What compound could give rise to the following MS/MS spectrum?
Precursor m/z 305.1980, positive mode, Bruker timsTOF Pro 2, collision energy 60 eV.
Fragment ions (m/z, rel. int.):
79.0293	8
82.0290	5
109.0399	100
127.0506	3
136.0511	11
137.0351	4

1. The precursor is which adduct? [M+H]+
2. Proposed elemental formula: C16H24N4O2
3. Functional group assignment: amide; methoxy; tertiary amine
4. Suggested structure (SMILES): COc1cncc(C(=O)N2CCCN(CC3CCC3)CC2)n1
